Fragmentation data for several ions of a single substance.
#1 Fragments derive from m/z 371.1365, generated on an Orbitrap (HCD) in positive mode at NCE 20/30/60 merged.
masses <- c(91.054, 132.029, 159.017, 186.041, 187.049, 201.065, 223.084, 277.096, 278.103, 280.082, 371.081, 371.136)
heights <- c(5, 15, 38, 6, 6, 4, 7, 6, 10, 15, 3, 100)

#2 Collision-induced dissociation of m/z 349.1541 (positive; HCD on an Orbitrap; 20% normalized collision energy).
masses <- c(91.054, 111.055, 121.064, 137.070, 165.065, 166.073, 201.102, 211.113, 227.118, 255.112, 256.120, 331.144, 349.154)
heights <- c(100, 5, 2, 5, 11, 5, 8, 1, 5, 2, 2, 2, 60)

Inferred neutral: 348.1473 from 371.1365 as [M+Na]+, 348.1468 from 349.1541 as [M+H]+
formula	C21H20N2O3
fragments	from the [M+H]+ precursor, 201.102 C12H13N2O+, 166.073 C8H10N2O2+, 165.065 C8H9N2O2+, 111.055 C5H7N2O+, 91.054 C7H7+
smiles	CC(Oc1ccccc1)C(=O)Nc1ncccc1OCc1ccccc1
